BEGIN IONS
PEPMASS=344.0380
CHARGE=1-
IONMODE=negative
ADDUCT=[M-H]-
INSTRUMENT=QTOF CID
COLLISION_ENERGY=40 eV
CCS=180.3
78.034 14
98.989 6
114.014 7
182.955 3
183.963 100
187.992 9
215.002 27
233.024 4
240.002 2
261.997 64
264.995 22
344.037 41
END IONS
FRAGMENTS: 264.995 C10H6ClN4OS-, 183.963 C7H3ClNOS-, 78.034 C5H4N-
FORMULA: C15H12ClN5OS
SMILES: Cn1cnnc1Sc1ccc(NC(=O)c2ccncc2)cc1Cl
